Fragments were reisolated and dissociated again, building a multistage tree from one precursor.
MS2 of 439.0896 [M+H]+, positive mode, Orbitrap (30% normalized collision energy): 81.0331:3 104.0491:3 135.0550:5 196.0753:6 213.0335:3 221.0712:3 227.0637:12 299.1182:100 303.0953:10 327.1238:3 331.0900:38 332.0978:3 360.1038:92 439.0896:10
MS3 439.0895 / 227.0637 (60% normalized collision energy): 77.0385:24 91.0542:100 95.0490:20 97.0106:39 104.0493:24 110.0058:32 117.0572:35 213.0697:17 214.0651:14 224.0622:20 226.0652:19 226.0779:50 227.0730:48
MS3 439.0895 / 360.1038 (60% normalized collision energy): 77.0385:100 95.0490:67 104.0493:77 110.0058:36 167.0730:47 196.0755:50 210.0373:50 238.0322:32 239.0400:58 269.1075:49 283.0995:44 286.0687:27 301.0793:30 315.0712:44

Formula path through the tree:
C21H19N4O3S2+, minus C8H8N2O3S gives C13H11N2S+
C21H19N4O3S2+, minus CH3O2S gives C20H16N4OS+
Predicted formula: C21H18N4O3S2
Assigned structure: CS(=O)(=O)N1N=C(c2ccco2)CC1c1cn(-c2ccccc2)nc1-c1cccs1
